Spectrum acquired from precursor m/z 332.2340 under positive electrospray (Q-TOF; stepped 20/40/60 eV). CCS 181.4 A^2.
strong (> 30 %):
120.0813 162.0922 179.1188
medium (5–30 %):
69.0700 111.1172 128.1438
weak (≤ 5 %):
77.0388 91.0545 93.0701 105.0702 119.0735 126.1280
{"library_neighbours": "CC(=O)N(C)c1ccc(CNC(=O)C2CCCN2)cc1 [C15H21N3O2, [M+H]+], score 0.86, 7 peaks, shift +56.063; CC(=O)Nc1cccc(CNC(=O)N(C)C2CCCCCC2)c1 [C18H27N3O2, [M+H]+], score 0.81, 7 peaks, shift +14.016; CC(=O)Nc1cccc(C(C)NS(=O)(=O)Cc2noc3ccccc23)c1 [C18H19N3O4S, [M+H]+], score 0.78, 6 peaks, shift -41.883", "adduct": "[M+H]+", "candidate_formulas": "C19H29N3O2 (+2.3 ppm), C17H34NO3P (-2.7 ppm), C16H33N3O2S (-7.9 ppm), C16H30F5N (-9.4 ppm); 14 CHNOPSFCl formulas within 10 ppm", "formula": "C19H29N3O2", "precursor_ion": "C19H30N3O2+", "fragments": "179.1188 C10H15N2O+, 162.0922 C10H12NO+, 120.0813 C8H10N+", "diagnostic_ions": "91.0545 = benzyl/tropylium; 77.0388 = phenyl", "groups": "amide, urea, benzene ring", "smiles": "CC(=O)NCc1cccc(CNC(=O)NCC2CCC(C)CC2)c1", "name": "N-({3-[({[(4-methylcyclohexyl)methyl]carbamoyl}amino)methyl]phenyl}methyl)acetamide"}
